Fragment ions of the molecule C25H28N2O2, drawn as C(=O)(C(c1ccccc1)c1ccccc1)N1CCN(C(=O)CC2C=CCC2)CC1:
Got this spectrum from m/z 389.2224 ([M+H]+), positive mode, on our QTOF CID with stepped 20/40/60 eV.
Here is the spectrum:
67.0544 4
81.0702 2
87.0919 29
113.0715 2
152.0627 18
165.0706 17
166.0773 9
167.0863 100
195.1500 35
281.1655 23
389.2235 44
CCS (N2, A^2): 202.3
